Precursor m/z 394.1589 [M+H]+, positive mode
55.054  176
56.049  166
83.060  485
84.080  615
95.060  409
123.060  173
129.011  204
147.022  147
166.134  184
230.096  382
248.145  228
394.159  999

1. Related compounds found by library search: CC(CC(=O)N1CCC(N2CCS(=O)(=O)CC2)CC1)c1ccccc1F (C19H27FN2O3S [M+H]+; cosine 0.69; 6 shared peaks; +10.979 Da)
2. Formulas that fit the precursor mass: C13H25FN7O2PS (+1.1 ppm), C19H24FN3O3S (-1.6 ppm), C19H21F2N3O4 (+4.1 ppm); 56 CHNOPSFCl formulas within 5 ppm
3. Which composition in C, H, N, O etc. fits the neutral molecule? C19H24FN3O3S
4. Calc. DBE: 9
5. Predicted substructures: amide; sulfone; benzene ring; piperidine; imidazole; aryl fluoride
6. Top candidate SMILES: n1ccn(C)c1S(=O)(=O)C1CCN(C(=O)CCc2ccc(F)c(C)c2)CC1
7. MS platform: Orbitrap ID-X, MSn scans merged into one pseudo-MS2
8. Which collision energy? merged NCE 20/30/40/60
